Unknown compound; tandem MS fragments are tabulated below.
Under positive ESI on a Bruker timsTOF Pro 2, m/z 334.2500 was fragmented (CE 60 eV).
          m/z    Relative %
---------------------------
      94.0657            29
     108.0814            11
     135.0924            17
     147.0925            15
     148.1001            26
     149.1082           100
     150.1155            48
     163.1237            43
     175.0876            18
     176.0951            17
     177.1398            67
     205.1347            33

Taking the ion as [M+H]+, the neutral mass is 334.2500 - 1.0073 = 333.2427 Da.
10 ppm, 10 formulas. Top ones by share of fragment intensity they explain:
C12H31N9S +1.2 ppm, 21%
C19H31N3O2 +3.3 ppm, 100%
C14H32ClN7 +5.9 ppm, 16%
C14H29F2N7 -7.6 ppm, 27%
C12H28FN9O +7.9 ppm, 31%
Fragment-based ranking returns C19H31N3O2; error = +3.3 ppm, RDBE = 6.
Candidate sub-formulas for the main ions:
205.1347 C12H17N2O+, loss of C7H15NO
177.1398 C11H17N2+, loss of C8H15NO2
163.1237 C10H15N2+, loss of C9H17NO2
150.1155 C9H14N2+, loss of C10H18NO2
149.1082 C9H13N2+, loss of C10H19NO2
Cleavage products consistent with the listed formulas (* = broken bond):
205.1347 *C(=O)Cc1c(C)nc(C(C)CC)nc1C
177.1398 *Cc1c(C)nc(C(C)CC)nc1C
163.1237 *c1c(C)nc(C(C)CC)nc1C
Identity: 2-[2-(butan-2-yl)-4,6-dimethylpyrimidin-5-yl]-1-(4-hydroxy-4-methylazepan-1-yl)ethan-1-one, C19H31N3O2, structure CCC(C)c1nc(C)c(CC(=O)N2CCCC(C)(O)CC2)c(C)n1.
